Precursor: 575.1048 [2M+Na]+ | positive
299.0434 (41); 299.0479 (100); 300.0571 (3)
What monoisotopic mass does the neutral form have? 276.0569. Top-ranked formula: C13H12N2O3S. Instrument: Bruker timsTOF Pro 2. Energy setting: 20 eV. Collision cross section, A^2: 228.1.
